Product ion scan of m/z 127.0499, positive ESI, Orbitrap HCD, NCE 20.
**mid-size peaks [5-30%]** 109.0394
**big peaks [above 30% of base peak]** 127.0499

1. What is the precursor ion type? [M+H]+
2. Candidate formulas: C5H6N2O2 (-2.4 ppm)
3. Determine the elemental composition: C5H6N2O2
4. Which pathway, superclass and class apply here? Alkaloids > Histidine alkaloids
5. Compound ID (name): 2-Methyl-1H-imidazole-4-carboxylic acid
6. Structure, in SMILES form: Cc1ncc(C(=O)O)[nH]1
7. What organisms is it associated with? Pelomonas puraquae
